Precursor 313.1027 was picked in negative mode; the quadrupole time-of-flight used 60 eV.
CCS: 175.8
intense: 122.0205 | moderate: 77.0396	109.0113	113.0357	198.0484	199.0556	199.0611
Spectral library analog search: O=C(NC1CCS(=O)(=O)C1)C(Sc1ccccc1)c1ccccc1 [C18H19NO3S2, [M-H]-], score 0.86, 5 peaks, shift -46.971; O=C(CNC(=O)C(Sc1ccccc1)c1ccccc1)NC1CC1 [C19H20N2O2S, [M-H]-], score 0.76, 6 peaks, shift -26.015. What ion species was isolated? [M-H]-. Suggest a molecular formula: C17H18N2O2S. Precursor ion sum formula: C17H17N2O2S-. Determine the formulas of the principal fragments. 122.0205 C7H6S-, 113.0357 C4H5N2O2-, 109.0113 C6H5S-, 77.0396 C6H5-. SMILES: CC(NC(=O)C(Sc1ccccc1)c1ccccc1)C(N)=O.
